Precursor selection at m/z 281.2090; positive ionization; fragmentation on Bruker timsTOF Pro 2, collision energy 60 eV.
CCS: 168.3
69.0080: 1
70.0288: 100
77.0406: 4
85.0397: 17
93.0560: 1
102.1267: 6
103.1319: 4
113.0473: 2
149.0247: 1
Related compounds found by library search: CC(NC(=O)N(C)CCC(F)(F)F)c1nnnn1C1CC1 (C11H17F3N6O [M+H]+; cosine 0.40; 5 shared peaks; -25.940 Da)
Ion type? [M+H]+
Assigned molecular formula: C13H24N6O
Give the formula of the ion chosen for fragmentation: C13H25N6O+
Exercise: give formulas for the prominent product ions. 102.1267 C6H16N+, 70.0288 C3H4NO+
What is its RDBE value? 5
Top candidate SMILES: n1nc(C(C)NC(=O)N(CCC)CCC)n(C2CC2)n1
Identify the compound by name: 1-[1-(1-cyclopropyl-1H-1,2,3,4-tetrazol-5-yl)ethyl]-3,3-dipropylurea
